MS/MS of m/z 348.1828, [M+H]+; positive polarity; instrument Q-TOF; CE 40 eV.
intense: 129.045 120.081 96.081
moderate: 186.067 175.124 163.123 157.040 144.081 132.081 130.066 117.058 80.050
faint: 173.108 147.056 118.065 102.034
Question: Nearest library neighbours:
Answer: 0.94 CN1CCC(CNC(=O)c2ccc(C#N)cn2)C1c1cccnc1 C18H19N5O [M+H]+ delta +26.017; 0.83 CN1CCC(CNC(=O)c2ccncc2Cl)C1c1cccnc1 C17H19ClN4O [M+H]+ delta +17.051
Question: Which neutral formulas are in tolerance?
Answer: C18H26N3O2P (-2.1 ppm), C20H21N5O (+2.6 ppm), C19H26ClN3O (-2.6 ppm), C20H29NS2 (+4.0 ppm); 38 CHNOPSFCl formulas within 10 ppm
Question: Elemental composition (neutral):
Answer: C20H21N5O
Question: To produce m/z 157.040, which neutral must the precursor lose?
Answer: C11H17N3
Question: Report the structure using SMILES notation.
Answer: CN1CCC(CNC(=O)c2cnc3ccccc3n2)C1c1cccnc1
